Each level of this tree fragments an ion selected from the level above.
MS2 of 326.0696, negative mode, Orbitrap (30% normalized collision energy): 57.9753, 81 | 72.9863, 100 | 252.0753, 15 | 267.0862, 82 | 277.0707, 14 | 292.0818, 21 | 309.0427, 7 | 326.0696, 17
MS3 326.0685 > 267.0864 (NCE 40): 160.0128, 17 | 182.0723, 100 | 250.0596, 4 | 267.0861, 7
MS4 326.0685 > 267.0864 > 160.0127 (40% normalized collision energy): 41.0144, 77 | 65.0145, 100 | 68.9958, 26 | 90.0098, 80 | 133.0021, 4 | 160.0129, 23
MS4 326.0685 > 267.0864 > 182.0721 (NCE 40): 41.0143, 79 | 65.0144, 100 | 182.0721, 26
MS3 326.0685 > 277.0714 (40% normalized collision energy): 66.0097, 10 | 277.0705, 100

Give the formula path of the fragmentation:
C13H11F3N5S- -(CHNS)-> C12H10F3N4- -(C7H9N)-> C5HF3N3-
C13H11F3N5S- -(CHNS)-> C12H10F3N4- -(CH2F3N)-> C11H8N3-
C13H11F3N5S- -(H3NS)-> C13H8F3N4-
Question: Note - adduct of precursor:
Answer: [M-H]-
Question: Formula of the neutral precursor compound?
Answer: C13H12F3N5S
Question: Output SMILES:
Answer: Cc1cccc(-c2cc(C(F)(F)F)nc(NNC(N)=S)n2)c1
